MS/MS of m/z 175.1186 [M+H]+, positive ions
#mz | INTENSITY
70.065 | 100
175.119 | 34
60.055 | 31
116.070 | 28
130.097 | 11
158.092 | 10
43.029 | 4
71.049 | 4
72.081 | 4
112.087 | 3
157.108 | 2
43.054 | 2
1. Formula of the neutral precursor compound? C6H14N4O2
2. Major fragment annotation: 158.092 C6H12N3O2+; 130.097 C5H12N3O+; 116.070 C5H10NO2+; 70.065 C4H8N+; 60.055 CH6N3+
3. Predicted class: Amino acids, peptides, and analogues
4. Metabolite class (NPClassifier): Amino acids and Peptides; Small peptides; Aminoacids
5. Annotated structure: NC(CCCN=C(N)N)C(=O)O
6. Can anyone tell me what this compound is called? Arginine
7. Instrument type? Orbitrap ID-X, MSn scans merged into one pseudo-MS2
8. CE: NCE 20/30/40/60 merged
